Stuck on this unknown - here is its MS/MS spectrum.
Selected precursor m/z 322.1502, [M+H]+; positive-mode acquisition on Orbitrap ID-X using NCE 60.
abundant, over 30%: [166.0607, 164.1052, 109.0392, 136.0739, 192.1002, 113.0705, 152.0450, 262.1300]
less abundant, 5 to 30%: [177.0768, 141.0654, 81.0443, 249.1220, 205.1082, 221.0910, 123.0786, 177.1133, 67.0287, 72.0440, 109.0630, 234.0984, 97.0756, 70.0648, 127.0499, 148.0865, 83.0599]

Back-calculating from [M+H]+, 322.1502 - 1.0073 yields a neutral mass of 321.1429 Da.
13 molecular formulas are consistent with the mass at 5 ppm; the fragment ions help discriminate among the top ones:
C9H20ClN9O2 +0.2 ppm, 74%
C12H21F2N5OS -1.8 ppm, 70%
C15H20FN5S +1.8 ppm, 35%
C14H19N5O4 -2.4 ppm, 96%
C13H22F2N3O2P +3.6 ppm, 54%
Most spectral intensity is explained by C14H19N5O4; it sits at -2.4 ppm with RDBE 8.
Identify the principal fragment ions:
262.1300 C12H16N5O2+, loss of C2H4O2
234.0984 C10H12N5O2+, loss of C4H8O2
177.0768 C8H9N4O+, loss of C6H11NO3
136.0739 C6H8N4+, loss of C8H12NO4
70.0648 C4H8N+, loss of C10H12N4O4; pyrrolinium (proline/pyrrolidine immonium)
The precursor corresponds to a C14H19N5O4 species with structure COC(=O)Cn1c(N2CCCC2)nc2c1c(=O)n(C)c(=O)n2C.
